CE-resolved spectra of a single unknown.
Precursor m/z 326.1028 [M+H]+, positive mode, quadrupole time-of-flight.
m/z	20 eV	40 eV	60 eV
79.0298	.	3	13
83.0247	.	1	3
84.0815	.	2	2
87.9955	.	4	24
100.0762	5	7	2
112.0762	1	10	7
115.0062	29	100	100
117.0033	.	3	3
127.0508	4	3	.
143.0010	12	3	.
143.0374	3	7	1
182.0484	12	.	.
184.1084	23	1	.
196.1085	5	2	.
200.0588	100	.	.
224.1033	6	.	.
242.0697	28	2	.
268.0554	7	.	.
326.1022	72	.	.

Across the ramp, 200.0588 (C8H11ClN3O+) is the base peak at the low end and 115.0062 (C4H4ClN2+) at the high end.
formula: C13H16ClN5O3
smiles: Cc1noc(C2CN(C(=O)Cn3cc(Cl)cn3)CC(C)O2)n1
